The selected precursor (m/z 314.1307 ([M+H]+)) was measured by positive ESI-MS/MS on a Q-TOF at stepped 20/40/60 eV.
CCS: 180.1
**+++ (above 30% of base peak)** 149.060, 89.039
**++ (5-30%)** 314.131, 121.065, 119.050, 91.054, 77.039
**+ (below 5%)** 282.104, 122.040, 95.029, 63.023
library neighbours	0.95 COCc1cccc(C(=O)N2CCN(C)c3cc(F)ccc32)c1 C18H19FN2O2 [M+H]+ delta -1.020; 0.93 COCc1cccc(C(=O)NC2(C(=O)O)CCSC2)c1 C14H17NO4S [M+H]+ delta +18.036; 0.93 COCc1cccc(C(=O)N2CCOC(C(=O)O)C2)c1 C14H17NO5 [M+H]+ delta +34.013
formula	C17H16FN3O2
fragments	149.060 C9H9O2+, 119.050 C8H7O+, 91.054 C7H7+, 89.039 C7H5+, 77.039 C6H5+
diagnostic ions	91.054 = benzyl/tropylium; 77.039 = phenyl
smiles	c1(CNC(=O)c2cccc(COC)c2)nc2cc(F)ccc2[nH]1
name	N-[(5-fluoro-1H-1,3-benzodiazol-2-yl)methyl]-3-(methoxymethyl)benzamide
